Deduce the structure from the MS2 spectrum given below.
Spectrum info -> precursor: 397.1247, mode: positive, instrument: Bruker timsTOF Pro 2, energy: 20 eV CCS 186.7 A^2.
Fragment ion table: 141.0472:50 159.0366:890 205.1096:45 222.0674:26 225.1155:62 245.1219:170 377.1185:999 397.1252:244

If [M+H]+ is correct, the neutral compound is 397.1247 - 1.0073 = 396.1174 Da.
Mass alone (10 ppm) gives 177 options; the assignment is C18H19ClF2N4O2, error +2.4 ppm, RDBE 10.
How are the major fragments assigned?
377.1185 C18H19ClFN4O2+, loss of hydrogen fluoride (FH)
159.0366 C6H5F2N2O+, loss of C12H15ClN2O
The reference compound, Cn1cc(C(=O)N2CCN(C(=O)Cc3ccc(Cl)cc3)CC2)c(C(F)F)n1, has the formula C18H19ClF2N4O2.
